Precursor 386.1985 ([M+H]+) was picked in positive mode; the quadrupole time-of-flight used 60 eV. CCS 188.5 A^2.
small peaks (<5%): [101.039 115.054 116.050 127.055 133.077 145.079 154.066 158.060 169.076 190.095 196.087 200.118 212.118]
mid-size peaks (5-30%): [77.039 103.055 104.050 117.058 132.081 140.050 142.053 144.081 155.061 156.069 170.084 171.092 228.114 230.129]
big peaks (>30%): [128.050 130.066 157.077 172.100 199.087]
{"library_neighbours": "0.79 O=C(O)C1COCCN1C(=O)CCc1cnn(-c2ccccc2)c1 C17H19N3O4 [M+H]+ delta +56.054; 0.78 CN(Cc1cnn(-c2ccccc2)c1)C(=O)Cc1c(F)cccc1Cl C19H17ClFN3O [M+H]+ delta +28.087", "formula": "C23H23N5O", "precursor_ion": "C23H24N5O+", "smiles": "Cc1cc(C)n(-c2ccc(C(=O)N(C)Cc3cnn(-c4ccccc4)c3)cc2)n1"}
